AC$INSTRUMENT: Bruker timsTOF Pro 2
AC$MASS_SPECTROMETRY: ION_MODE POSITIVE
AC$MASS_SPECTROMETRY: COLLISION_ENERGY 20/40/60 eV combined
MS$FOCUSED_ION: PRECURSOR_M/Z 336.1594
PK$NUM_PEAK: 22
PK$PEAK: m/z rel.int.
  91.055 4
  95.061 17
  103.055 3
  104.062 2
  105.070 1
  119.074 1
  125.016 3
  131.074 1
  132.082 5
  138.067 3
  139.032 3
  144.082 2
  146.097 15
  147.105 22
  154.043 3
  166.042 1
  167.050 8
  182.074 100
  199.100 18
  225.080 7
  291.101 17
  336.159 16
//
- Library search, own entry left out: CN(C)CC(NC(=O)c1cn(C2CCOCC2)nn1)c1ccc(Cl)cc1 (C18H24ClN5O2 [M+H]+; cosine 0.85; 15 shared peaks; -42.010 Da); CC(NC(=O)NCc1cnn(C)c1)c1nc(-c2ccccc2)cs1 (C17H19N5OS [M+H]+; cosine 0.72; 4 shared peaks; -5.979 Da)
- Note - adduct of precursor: [M+H]+
- Candidate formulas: C16H22ClN5O (+2.5 ppm), C19H20F3NO (+7.2 ppm), C17H17N7O (+8.0 ppm); 43 CHNOPSFCl formulas within 10 ppm
- Predicted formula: C16H22ClN5O
- Annotated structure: CN(C)CC(NC(=O)NCc1ccnn1C)c1ccc(Cl)cc1
